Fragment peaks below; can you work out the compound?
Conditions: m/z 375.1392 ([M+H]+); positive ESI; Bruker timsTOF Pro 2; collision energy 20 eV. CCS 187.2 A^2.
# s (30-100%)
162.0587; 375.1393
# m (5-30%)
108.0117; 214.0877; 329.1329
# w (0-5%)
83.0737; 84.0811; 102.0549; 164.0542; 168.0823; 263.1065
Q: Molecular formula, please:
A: C16H23FN2O5S
Q: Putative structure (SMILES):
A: CS(=O)(=O)N1CCC(N(CCOc2ccc(F)cc2)CC(=O)O)CC1
